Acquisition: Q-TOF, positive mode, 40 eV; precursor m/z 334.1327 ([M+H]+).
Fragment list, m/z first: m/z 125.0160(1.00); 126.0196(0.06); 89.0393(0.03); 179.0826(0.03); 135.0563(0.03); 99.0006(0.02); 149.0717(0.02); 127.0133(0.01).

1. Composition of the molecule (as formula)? C17H20ClN3O2
2. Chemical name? rac-(5R,7S)-N-[(4-chlorophenyl)methyl]-N,5,7-trimethyl-1H,4H,5H,7H-pyrano[3,4-c]pyrazole-3-carboxamide
3. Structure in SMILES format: CC1Cc2c(C(=O)N(C)Cc3ccc(Cl)cc3)n[nH]c2C(C)O1
